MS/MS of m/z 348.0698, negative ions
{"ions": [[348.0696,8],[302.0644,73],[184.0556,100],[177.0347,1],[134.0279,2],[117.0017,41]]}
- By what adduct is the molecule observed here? [M+HCOO]-
- Formula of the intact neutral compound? C11H17N3O3S2
- For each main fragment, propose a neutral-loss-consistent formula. 302.0644 C11H16N3O3S2-; 184.0556 C7H10N3OS-; 117.0017 C4H5O2S-
- Parent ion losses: CH2O2 (formic acid from the adduct) to 302.0644
- Structure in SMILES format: Cc1nc(CCNC(=O)NC2CCS(=O)(=O)C2)cs1
- Annotated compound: 1-(1,1-dioxo-1lambda6-thiolan-3-yl)-3-[2-(2-methyl-1,3-thiazol-4-yl)ethyl]urea
- MS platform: Bruker timsTOF Pro 2
- Which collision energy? 20 eV
- CCS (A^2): 180.0
